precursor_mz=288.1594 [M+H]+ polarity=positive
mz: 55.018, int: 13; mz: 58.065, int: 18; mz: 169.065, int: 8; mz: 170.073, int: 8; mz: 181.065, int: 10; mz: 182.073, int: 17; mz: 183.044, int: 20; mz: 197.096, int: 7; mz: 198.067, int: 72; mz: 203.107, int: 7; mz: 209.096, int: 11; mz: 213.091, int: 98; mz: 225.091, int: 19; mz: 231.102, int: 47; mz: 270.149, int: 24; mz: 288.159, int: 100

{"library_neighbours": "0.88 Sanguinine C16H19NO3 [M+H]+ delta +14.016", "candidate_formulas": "C17H21NO3 (-0.1 ppm), C15H23F2NS (+0.7 ppm), C11H22N5O2P (+3.5 ppm); 11 CHNOPSFCl formulas within 5 ppm", "formula": "C17H21NO3", "precursor_ion": "C17H22NO3+", "smiles": "c12c3ccc(OC)c1OC1CC(O)C=CC21CCN(C)C3", "name": "galanthamine", "reported_from": "Narcissus confusus, Lycoris sanguinea, Lycoris radiata, Leucojum aestivum, among others", "instrument": "Orbitrap ID-X", "collision_energy": "stepped or merged NCE 20/30/60"}
